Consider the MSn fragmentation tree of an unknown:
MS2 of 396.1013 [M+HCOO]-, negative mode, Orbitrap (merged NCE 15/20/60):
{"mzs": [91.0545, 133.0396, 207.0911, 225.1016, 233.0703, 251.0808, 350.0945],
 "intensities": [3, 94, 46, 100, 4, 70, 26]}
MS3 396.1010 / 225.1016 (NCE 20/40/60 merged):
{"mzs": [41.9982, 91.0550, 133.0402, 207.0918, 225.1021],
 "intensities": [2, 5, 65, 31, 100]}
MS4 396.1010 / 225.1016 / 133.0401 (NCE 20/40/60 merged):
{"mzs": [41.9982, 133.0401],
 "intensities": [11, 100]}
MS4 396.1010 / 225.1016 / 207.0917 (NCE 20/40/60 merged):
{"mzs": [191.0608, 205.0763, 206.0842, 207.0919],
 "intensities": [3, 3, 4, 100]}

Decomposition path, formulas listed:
C20H18N3O4S-, minus C6H5NO3S gives C14H13N2O-, minus C7H8 gives C7H5N2O-
C20H18N3O4S-, minus C6H5NO3S gives C14H13N2O-, minus H2O gives C14H11N2-
Question: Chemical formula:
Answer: C19H17N3O2S
Question: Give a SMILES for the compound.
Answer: Cc1ccccc1C(=O)Nc1ccccc1NC(=O)Nc1cccs1
